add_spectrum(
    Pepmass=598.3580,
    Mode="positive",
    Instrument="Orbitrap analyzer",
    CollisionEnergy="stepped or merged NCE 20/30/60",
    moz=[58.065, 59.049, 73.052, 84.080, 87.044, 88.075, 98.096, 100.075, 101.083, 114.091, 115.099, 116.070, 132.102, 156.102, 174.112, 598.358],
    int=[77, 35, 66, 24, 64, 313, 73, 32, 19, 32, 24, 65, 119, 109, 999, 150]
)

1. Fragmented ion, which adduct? [M+H]+
2. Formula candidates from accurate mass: C31H51NO10 (-1.0 ppm), C25H52F4N3O6P (-3.8 ppm), C30H58Cl2NO4P (+4.5 ppm); 113 CHNOPSFCl formulas within 5 ppm
3. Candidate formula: C31H51NO10
4. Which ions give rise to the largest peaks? 174.112 C8H16NO3+; 156.102 C8H14NO2+; 132.102 C6H14NO2+; 116.070 C5H10NO2+; 98.096 C6H12N+; 88.075 C4H10NO+; 73.052 C3H7NO+; 58.065 C3H8N+
5. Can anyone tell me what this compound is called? Mycaminosyltylonolide
6. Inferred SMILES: CCC1OC(=O)CC(O)C(C)C(OC2OC(C)C(O)C(N(C)C)C2O)C(CC=O)CC(C)C(=O)C=CC(C)=CC1CO
